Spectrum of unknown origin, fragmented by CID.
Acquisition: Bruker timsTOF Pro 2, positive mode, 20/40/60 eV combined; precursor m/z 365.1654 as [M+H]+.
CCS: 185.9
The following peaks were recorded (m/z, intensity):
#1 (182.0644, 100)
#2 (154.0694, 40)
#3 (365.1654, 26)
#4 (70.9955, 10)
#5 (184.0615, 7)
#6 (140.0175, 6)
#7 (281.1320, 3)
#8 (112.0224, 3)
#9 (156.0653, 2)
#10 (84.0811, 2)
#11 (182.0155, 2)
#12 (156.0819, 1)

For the [M+H]+ case the neutral comes to 365.1654 - 1.0073 = 364.1581 Da.
formula_candidates=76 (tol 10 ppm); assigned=C17H24N4O3S; error=+3.3 ppm; rdbe=8
Peak-by-peak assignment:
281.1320 C14H21N2O2S+, loss of C3H4N2O
182.0644 C9H12NOS+, loss of C8H13N3O2
154.0694 C8H12NS+, loss of C9H13N3O3
140.0175 C6H6NOS+, loss of C11H19N3O2
112.0224 C5H6NS+, loss of C12H19N3O3
Cleaved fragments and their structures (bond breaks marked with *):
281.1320 *C1CC(OC)CN1C(=O)c1sc(CC(C)C)nc1C
182.0644 *C(=O)c1sc(CC(C)C)nc1C
154.0694 *c1sc(CC(C)C)nc1C
140.0175 *Cc1nc(C)c(C(*)=O)s1
Structure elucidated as COC1CC(c2nnc(C)o2)N(C(=O)c2sc(CC(C)C)nc2C)C1; its formula is C17H24N4O3S.
